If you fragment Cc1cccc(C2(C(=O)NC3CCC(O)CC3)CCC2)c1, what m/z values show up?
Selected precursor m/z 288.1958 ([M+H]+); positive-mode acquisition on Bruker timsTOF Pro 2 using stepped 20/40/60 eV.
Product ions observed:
big peaks (> 30 %) at m/z 288.196, 145.101, 131.086.
mid-size peaks (5–30 %) at m/z 190.123, 173.098, 144.081, 130.077, 129.070, 117.070, 116.062, 115.055, 105.070, 91.054, 81.070, 79.054.
small peaks (≤ 5 %) at m/z 260.165, 172.112, 162.092, 134.097, 77.039.
CCS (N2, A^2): 173.0
